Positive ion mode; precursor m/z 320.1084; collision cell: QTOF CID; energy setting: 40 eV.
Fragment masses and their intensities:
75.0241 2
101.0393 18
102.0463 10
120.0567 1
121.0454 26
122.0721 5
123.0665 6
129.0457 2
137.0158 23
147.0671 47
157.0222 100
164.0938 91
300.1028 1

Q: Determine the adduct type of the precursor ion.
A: [M+H]+
Q: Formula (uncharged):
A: C15H15ClFN5
Q: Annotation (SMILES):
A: Cc1nc(NC(C)c2ccc(F)cc2Cl)c2cnn(C)c2n1
Q: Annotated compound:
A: N-[(1R)-1-(2-chloro-4-fluorophenyl)ethyl]-1,6-dimethyl-1H-pyrazolo[3,4-d]pyrimidin-4-amine
